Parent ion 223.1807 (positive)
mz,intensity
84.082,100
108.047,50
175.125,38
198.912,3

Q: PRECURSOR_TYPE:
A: [M+H-CH3OH]+
Q: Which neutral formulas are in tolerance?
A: C14H26N2O2 (+0.8 ppm), C7H23FN8O (+6.9 ppm)
Q: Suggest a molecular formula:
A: C14H26N2O2
Q: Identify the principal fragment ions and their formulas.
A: 175.125 C11H15N2+, 84.082 C5H10N+
Q: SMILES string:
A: C1CCNC(C(=O)NC2CC(C)(OC)C2(C)C)C1
Q: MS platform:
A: Bruker timsTOF Pro 2
Q: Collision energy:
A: 40 eV
Q: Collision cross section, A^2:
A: 158.9
